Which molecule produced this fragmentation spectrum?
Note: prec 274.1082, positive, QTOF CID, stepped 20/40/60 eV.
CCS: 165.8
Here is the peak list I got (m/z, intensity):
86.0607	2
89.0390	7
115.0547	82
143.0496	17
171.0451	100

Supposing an [M+H]+ ion, M works out to 274.1082 - 1.0073 = 273.1009 Da.
Neutral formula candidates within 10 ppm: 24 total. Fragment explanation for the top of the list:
C15H15NO4 +3.0 ppm, 100%
C13H12FN5O -6.1 ppm, 100%
C9H16N5O3P +6.8 ppm, 100%
Coverage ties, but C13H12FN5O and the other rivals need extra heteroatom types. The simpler C15H15NO4 is right (+3.0 ppm; RDBE 9).
Fragment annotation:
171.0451 C11H7O2+, loss of C4H9NO2
143.0496 C10H7O+, loss of C5H9NO3
115.0547 C9H7+, loss of C6H9NO4
89.0390 C7H5+, loss of C8H11NO4
Structural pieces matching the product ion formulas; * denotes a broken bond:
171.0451 *C(=O)c1cccc(-c2ccoc2)c1
143.0496 *c1cccc(-c2ccoc2)c1
Result: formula C15H15NO4, SMILES O=C(O)CCCNC(=O)c1cccc(-c2ccoc2)c1
